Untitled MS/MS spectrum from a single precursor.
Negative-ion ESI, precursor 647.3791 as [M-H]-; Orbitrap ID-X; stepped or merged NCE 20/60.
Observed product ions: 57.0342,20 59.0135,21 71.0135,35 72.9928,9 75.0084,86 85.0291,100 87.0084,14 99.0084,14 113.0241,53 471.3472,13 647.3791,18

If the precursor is [M-H]-, then M = 647.3791 + 1.0073 = 648.3864 Da.
Even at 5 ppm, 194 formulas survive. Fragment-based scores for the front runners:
C30H57N4O9P +0.1 ppm, 100%
C35H51F3N4O4 +0.2 ppm, 100%
C33H48N10O4 +0.6 ppm, 100%
C37H57FO6S +0.6 ppm, 100%
C36H56O10 -1.5 ppm, 100%
Coverage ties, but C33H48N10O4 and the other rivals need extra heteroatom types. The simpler C36H56O10 is right (-1.5 ppm; RDBE 9).
Product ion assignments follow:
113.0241 C5H5O3-, loss of C31H50O7; hexuronic-acid or hexose ring fragment
87.0084 C3H3O3-, loss of C33H52O7
85.0291 C4H5O2-, loss of C32H50O8
75.0084 C2H3O3-, loss of C34H52O7
71.0135 C3H3O2-, loss of C33H52O8
59.0135 C2H3O2-, loss of C34H52O8; acetate or sugar cross-ring ion
57.0342 C3H5O-, loss of C33H50O9
Substructure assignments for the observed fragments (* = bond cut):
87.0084 *C(O)C(*)C(=O)O
75.0084 *OC(*)C(=O)O
57.0342 *C(*)(C)CO
This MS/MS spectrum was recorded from CC1(C)CCC2(C(=O)O)CCC3(C)C(=CCC4C5(C)CCC(OC6OC(C(=O)O)C(O)C(O)C6O)C(C)(CO)C5CCC43C)C2C1, which has the formula C36H56O10.
NP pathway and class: Terpenoids > Triterpenoids > Oleanane triterpenoids
Where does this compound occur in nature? Hedera taurica, Hedera helix, Hedera canariensis and others
